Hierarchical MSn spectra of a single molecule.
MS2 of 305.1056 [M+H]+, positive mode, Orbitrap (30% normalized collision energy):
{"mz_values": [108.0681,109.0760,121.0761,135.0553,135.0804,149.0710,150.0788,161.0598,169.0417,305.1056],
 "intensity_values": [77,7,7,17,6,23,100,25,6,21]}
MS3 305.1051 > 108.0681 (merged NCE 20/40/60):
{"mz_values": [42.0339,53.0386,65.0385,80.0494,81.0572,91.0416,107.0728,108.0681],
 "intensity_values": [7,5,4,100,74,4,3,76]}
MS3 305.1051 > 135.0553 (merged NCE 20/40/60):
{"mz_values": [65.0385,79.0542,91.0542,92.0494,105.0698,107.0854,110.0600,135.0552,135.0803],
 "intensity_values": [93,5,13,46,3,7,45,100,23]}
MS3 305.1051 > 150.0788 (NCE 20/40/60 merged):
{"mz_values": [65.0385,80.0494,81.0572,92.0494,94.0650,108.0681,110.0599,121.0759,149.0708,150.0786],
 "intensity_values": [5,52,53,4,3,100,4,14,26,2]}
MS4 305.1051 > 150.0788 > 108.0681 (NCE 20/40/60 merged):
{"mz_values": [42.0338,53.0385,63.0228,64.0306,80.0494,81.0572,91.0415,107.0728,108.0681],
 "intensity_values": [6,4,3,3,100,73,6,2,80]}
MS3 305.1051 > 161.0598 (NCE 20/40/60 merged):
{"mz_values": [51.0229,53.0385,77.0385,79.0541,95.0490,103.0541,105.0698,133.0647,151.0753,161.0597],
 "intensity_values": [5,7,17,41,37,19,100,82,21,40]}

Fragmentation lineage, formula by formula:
C16H18ClN2O2+ -(C10H10ClO2)-> C6H8N2+
C16H18ClN2O2+ -(C9H11ClO)-> C7H7N2O+
C16H18ClN2O2+ -(C8H8ClO)-> C8H10N2O+ -(C2H2O)-> C6H8N2+
C16H18ClN2O2+ -(C6H9ClN2)-> C10H9O2+
Identify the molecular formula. C16H17ClN2O2
Structure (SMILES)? n1c(C)cccc1NC(=O)COc1c(C)cc(C)cc1Cl
What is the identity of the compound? 2-(2-chloro-4,6-dimethylphenoxy)-N-(6-methylpyridin-2-yl)acetamide
